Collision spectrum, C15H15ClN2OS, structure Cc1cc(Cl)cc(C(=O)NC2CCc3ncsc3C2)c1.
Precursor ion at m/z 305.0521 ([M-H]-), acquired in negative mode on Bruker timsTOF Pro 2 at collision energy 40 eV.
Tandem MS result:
msms = [(136.022,2),(166.108,3),(167.024,6),(168.020,7),(179.014,6),(194.038,100),(305.051,4)]
Collision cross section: 175.8
